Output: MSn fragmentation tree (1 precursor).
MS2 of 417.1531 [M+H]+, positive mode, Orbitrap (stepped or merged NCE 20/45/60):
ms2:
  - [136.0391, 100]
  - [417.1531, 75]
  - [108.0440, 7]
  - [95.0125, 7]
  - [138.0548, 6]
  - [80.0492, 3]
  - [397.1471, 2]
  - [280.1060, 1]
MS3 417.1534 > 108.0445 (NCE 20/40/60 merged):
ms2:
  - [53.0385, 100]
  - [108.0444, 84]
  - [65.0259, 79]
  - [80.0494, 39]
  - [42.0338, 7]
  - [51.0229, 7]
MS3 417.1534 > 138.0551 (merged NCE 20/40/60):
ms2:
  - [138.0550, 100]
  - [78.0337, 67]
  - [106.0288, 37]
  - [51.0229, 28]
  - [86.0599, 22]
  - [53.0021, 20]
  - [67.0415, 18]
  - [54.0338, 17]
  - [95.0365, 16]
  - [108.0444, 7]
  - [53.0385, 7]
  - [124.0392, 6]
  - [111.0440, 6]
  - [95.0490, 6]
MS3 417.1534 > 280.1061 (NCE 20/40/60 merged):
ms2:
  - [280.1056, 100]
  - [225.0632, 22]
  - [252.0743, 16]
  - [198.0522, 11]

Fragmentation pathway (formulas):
C21H20F3N4O2+ -(C15H14F3N3O)-> C6H6NO+
C21H20F3N4O2+ -(C14H12F3N3)-> C7H8NO2+
C21H20F3N4O2+ -(C7H7NO2)-> C14H13F3N3+
FORMULA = C21H19F3N4O2
SMILES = COc1ccc(C(=O)N2CCCn3nc(-c4ccc(C(F)(F)F)cc4)cc3C2)cn1
NAME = 2-METHOXY-5-{2-[4-(TRIFLUOROMETHYL)PHENYL]-4H,5H,6H,7H,8H-PYRAZOLO[1,5-A][1,4]DIAZEPINE-5-CARBONYL}PYRIDINE
